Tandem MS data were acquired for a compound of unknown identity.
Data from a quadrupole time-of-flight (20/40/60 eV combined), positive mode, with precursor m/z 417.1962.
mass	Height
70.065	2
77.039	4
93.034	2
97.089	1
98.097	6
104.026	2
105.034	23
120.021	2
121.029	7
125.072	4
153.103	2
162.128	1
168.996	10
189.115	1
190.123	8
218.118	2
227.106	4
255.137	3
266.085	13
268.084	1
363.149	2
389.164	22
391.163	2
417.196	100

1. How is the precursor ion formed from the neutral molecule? [M+H]+
2. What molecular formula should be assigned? C21H28N4O3S
3. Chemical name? 3-(azepane-1-sulfonyl)-N-(3-cyclobutyl-1-methyl-1H-pyrazol-5-yl)benzamide
4. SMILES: Cn1nc(C2CCC2)cc1NC(=O)c1cccc(S(=O)(=O)N2CCCCCC2)c1
